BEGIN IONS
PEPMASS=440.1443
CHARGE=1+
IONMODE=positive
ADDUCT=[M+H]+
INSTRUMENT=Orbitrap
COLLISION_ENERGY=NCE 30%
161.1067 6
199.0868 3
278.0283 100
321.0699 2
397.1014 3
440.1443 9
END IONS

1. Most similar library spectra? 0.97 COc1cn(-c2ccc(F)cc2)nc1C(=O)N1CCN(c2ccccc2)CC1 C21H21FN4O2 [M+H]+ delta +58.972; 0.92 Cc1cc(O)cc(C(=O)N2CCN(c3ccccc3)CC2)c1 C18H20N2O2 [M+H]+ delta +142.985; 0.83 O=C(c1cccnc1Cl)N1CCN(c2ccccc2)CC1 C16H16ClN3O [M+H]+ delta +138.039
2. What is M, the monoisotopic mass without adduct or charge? 439.1366
3. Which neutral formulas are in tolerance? C23H22FN3O3S (+1.0 ppm), C17H28Cl2FN5OS (-1.2 ppm), C15H18F5N7O3 (-4.8 ppm), C16H30F4NO2PS2 (-4.9 ppm); 120 CHNOPSFCl formulas within 5 ppm
4. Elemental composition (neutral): C23H22FN3O3S
5. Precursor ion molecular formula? C23H23FN3O3S+
6. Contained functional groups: amide, aniline nitrogen, sulfonamide, benzene ring, piperazine, aryl fluoride
7. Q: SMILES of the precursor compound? O=C(c1cccc(NS(=O)(=O)c2cccc(F)c2)c1)N1CCN(c2ccccc2)CC1
